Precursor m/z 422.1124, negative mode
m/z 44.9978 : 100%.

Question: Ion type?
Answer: [M+HCOO]-
Question: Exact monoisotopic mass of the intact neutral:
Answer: 377.1142
Question: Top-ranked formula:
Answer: C18H20ClN3O4
Question: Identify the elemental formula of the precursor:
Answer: C19H21ClN3O6-
Question: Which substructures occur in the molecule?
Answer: amide; alcohol; benzene ring; pyrrolidine; aryl chloride
Question: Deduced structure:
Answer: CCc1nnc(C2CC(O)CN2C(=O)C2COc3ccc(Cl)cc3C2)o1
Question: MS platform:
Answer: Orbitrap ID-X
Question: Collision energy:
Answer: 20% (normalized)
